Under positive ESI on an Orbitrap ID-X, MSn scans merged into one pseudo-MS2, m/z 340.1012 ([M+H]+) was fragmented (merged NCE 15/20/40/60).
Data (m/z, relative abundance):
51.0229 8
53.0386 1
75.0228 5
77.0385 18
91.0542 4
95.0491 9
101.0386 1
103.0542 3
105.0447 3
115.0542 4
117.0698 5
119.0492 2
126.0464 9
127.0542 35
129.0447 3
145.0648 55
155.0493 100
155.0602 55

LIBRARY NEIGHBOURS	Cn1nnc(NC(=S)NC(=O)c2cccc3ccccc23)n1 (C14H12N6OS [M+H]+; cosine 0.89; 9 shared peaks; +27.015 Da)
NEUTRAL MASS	339.0929
FORMULA	C19H17NO3S
FRAGMENTS	155.0493 C11H7O+; 127.0542 C10H7+; 126.0464 C10H6+; 77.0385 C6H5+
DIAGNOSTIC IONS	77.0385 = phenyl
CLASS	Benzenoids > Naphthalenes > Naphthalenecarboxylic acids and derivatives
SMILES	c1ccc2c(C(=O)Nc3sc(CC)cc3C(=O)OC)cccc2c1
